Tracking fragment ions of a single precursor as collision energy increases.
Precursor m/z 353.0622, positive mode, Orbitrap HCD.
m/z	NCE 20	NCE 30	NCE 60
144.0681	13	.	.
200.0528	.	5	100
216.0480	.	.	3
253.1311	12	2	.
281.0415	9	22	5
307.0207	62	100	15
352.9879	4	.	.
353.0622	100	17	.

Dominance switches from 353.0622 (C15H17N2O4S2+) to 200.0528 (C12H10NS+) across the collision energy range.
Adduct	[M+H]+
Formula	C15H16N2O4S2
Smiles	O=S(=O)(NC(=O)OCC)c1cnccc1Sc1cccc(C)c1
Name	ethyl {4-[(3-methylphenyl)sulfanyl]-3-pyridinyl}sulfonylcarbamate
